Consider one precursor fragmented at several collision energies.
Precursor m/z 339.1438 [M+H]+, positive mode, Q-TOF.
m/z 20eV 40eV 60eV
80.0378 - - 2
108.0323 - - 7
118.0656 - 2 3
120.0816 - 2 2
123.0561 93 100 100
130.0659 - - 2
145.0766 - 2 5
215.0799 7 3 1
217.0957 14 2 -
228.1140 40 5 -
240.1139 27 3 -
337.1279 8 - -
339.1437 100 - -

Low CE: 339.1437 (C16H18F3N4O+) most intense. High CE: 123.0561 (C6H7N2O+) most intense.
Peak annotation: 240.1139 C14H14N3O+; 228.1140 C13H14N3O+; 217.0957 C10H12F3N2+; 123.0561 C6H7N2O+
Molecular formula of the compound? C16H17F3N4O
Best-matching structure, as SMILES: CCc1cc(C(=O)Nc2cccc3c2CN(CC(F)(F)F)C3)[nH]n1
Q: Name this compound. 3-ethyl-N-[2-(2,2,2-trifluoroethyl)-2,3-dihydro-1H-isoindol-4-yl]-1H-pyrazole-5-carboxamide
